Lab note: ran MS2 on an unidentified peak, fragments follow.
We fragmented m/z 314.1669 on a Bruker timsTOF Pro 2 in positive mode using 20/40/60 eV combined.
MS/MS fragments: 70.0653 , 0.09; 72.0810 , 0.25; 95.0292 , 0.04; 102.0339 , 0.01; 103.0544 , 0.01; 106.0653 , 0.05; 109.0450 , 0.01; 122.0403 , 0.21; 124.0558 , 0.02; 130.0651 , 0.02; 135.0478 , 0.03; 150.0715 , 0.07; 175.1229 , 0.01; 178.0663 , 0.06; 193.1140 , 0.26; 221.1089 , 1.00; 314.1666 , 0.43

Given [M+H]+, one obtains M = 314.1669 - 1.0073 = 313.1596 Da.
Q: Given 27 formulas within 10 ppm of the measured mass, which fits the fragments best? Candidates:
C15H21F2N3O2 -1.8 ppm, 100%
C18H20FN3O +1.9 ppm, 100%
C11H28N3O3PS +2.3 ppm, 93%
C16H25FNO2P -3.4 ppm, 99%
C15H24FN3OS -8.9 ppm, 100%
Fragment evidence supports C18H20FN3O and C15H21F2N3O2 equally; accepted formula C18H20FN3O at +1.9 ppm with RDBE 10.
Formulas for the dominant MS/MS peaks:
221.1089 C12H14FN2O+, loss of C6H7N
193.1140 C11H14FN2+, loss of C7H7NO
122.0403 C7H5FN+, loss of C11H16N2O
72.0810 C4H10N+, loss of C14H11FN2O
70.0653 C4H8N+, loss of C14H13FN2O; pyrrolinium (proline/pyrrolidine immonium)
Interpreted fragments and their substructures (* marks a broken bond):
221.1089 *CN(C)C1CCN(c2ccccc2F)C1=O
122.0403 *CN(*)c1ccccc1F
The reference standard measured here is 1-(2-fluorophenyl)-3-{methyl[2-(pyridin-2-yl)ethyl]amino}pyrrolidin-2-one, C18H20FN3O, CN(CCc1ccccn1)C1CCN(c2ccccc2F)C1=O.
